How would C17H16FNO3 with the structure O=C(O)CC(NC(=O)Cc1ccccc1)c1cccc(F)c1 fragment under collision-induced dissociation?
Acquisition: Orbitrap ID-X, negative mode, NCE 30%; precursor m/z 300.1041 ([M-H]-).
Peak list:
strong (>30%): 182.0614
medium (5-30%): 41.9980 [CNO-] 121.0453 [C8H6F-]
